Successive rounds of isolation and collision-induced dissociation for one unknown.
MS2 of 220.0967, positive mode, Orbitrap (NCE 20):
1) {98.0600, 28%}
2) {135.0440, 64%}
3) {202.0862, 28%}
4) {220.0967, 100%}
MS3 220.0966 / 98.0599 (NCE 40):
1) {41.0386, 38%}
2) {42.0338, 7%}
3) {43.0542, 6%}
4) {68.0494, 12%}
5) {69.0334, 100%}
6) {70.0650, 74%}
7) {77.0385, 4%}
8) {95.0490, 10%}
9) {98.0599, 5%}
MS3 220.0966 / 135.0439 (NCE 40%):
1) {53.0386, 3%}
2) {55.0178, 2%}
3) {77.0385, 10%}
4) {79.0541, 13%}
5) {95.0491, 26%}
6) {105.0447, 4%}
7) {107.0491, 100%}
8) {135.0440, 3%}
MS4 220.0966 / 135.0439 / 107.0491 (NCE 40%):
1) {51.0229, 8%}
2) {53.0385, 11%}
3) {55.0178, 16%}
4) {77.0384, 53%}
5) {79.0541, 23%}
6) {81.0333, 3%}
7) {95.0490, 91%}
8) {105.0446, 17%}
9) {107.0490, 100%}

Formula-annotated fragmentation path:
C12H14NO3+, minus C7H6O2 gives C5H8NO+
C12H14NO3+, minus C4H7NO gives C8H7O2+, minus CO gives C7H7O+
Adduct	[M+H]+
Formula	C12H13NO3
Smiles	O=C(O)c1ccc(CN2CCCC2=O)cc1
